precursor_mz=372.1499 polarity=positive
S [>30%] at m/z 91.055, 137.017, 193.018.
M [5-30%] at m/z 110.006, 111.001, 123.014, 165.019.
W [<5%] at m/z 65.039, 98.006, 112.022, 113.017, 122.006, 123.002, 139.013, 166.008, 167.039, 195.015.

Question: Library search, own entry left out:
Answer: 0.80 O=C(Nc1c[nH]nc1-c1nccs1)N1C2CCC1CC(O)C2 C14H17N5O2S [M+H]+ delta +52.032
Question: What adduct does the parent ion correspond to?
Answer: [M+H]+
Question: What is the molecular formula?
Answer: C18H21N5O2S
Question: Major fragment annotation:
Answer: 193.018 C7H5N4OS+, 91.055 C7H7+
Question: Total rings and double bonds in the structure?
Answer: 11
Question: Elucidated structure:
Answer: CCC(O)CN(Cc1ccccc1)C(=O)Nc1c[nH]nc1-c1nccs1
Question: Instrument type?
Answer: Bruker timsTOF Pro 2
Question: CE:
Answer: 60 eV
Question: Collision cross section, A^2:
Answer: 187.2
